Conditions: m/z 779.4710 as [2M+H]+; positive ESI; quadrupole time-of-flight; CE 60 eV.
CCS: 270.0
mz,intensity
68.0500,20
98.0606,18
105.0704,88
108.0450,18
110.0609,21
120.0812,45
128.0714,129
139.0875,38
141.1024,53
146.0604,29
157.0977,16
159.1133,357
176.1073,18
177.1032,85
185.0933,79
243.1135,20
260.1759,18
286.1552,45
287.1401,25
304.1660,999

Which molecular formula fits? C21H31N3O4. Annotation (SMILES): CNC(=O)CC1CN(C(=O)NCc2cccc(COC3CCCC3)c2)CC1O.
